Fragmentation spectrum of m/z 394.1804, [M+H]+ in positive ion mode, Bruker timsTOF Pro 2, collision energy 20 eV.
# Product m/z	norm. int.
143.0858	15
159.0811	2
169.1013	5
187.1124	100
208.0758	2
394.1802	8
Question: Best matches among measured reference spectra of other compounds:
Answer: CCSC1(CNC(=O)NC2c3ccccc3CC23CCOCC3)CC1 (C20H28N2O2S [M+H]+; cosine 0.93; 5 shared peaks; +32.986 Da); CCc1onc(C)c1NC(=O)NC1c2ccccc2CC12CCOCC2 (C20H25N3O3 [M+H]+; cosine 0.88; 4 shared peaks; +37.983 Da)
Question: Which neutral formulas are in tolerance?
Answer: C19H27N3O4S (+2.3 ppm), C16H31ClF3NO2S (+3.8 ppm), C12H27F3N5O4P (-5.5 ppm), C19H24FN3O5 (+7.9 ppm), C11H26F3N7O3S (-9.8 ppm); 91 CHNOPSFCl formulas within 10 ppm
Question: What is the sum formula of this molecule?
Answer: C19H27N3O4S
Question: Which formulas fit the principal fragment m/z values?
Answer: 187.1124 C13H15O+; 169.1013 C13H13+; 143.0858 C11H11+
Question: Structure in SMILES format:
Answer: NS(=O)(=O)N1CCC(C(=O)NC2c3ccccc3CC23CCOCC3)CC1
